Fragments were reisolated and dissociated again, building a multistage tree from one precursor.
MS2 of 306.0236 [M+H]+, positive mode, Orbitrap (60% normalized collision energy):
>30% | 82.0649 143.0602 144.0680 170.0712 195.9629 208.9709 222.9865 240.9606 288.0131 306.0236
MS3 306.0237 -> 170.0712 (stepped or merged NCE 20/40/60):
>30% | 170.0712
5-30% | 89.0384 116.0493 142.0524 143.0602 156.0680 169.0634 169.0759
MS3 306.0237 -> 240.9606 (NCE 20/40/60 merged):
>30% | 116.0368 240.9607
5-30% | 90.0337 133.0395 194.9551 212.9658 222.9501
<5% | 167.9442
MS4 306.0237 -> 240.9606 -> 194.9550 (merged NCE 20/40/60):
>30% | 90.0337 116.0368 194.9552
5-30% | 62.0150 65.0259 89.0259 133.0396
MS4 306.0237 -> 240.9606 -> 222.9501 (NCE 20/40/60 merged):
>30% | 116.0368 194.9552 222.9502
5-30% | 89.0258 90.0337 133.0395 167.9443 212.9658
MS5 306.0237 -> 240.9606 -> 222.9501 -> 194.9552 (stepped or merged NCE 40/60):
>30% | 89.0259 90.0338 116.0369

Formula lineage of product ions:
C13H13BrN3O+ -(C3H5BrO)-> C10H8N3+
{"formula": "C13H12BrN3O", "smiles": "c1(Br)c2n(c3cccnc13)CCN(C1CC1)C2=O", "name": "10-Bromo-8-cyclopropyl-7,8-dihydropyrido[2',3':4,5]pyrrolo[1,2-a]pyrazin-9(6H)-one"}
